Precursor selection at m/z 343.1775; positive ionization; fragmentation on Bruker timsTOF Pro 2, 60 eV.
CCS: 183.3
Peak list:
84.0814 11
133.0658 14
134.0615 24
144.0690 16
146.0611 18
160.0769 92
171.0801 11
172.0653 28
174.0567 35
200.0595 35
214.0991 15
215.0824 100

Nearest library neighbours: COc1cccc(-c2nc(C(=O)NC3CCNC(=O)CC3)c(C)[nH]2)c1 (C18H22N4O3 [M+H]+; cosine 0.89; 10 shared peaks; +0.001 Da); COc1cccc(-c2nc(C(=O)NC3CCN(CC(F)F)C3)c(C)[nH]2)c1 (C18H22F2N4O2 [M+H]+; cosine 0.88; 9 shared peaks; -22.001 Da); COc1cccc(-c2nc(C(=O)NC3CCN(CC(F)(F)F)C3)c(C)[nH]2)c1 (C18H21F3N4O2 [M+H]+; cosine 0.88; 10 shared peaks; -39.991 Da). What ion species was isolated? [M+H]+. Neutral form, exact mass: 342.1692. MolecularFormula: C18H22N4O3. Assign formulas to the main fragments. 215.0824 C12H11N2O2+, 214.0991 C12H12N3O+, 200.0595 C11H8N2O2+, 172.0653 C10H8N2O+, 144.0690 C9H8N2+. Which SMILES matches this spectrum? COc1cccc(-c2nc(C(=O)N3CCCNC(=O)C3C)c(C)[nH]2)c1.
